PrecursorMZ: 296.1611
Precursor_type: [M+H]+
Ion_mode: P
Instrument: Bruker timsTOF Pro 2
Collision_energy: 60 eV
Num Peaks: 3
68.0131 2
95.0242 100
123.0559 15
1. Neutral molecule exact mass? 295.1532
2. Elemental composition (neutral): C14H21N3O4
3. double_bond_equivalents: 6
4. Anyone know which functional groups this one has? carboxylic acid, amide, pyrazole
5. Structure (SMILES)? CCn1cc(C(=O)N(CCC(=O)O)CC2CCCO2)cn1
6. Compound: 3-[1-(1-ethyl-1H-pyrazol-4-yl)-N-[(oxolan-2-yl)methyl]formamido]propanoic acid
